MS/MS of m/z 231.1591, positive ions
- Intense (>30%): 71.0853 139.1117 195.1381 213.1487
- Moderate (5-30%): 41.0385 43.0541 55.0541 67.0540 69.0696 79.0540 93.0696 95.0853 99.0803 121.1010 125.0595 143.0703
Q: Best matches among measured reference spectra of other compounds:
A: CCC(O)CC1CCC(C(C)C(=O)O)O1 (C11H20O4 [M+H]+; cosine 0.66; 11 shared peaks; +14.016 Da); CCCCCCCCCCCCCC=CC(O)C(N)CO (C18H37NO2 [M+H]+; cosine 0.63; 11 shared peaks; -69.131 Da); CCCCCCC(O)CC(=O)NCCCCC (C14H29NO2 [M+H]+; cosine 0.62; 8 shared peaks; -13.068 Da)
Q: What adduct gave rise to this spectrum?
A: [M+H]+
Q: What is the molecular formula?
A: C12H22O4
Q: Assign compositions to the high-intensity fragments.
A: 213.1487 C12H21O3+, 195.1381 C12H19O2+, 139.1117 C9H15O+, 121.1010 C9H13+, 99.0803 C6H11O+, 71.0853 C5H11+, 43.0541 C3H7+, 41.0385 C3H5+
Q: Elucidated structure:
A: CC(C(=O)O)C1CCC(C(C)C(O)CC)O1
Q: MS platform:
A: Orbitrap ID-X
Q: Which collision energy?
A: stepped or merged NCE 15/20/60
